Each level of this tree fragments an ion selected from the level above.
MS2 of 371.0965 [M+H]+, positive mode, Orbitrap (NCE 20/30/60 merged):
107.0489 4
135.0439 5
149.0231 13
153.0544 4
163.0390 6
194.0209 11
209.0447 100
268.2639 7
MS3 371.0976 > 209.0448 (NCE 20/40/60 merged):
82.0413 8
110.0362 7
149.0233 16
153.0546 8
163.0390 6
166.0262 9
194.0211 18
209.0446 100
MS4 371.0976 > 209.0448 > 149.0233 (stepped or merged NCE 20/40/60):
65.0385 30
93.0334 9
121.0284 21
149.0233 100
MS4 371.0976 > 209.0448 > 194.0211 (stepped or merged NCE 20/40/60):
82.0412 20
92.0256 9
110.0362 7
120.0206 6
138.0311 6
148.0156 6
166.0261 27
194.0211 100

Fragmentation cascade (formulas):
C16H19O10+ -(C6H10O5)-> C10H9O5+ -(C2H4O2)-> C8H5O3+
C16H19O10+ -(C6H10O5)-> C10H9O5+ -(CH3)-> C9H6O5+
Assigned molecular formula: C16H18O10. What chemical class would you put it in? Phenylpropanoids and polyketides > Coumarins and derivatives > Coumarin glycosides. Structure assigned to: Fraxin. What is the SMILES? COc1cc2ccc(=O)oc2c(OC2OC(CO)C(O)C(O)C2O)c1O. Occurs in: Fraxinus ornus, Fraxinus longicuspis, Fraxinus excelsior, among others.
